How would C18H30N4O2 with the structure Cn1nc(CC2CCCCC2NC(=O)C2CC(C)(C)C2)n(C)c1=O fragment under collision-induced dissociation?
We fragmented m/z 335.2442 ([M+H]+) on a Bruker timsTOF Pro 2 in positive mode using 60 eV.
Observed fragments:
strong (>30%): 126.0672 [C5H8N3O+]
medium (5-30%): 81.0707 [C6H9+] 208.1454 [C11H18N3O+]
weak (<5%): 79.0548 [C6H7+] 83.0862 [C6H11+] 128.0826 [C5H10N3O+] 140.0832 [C6H10N3O+] 180.1140 [C9H14N3O+]
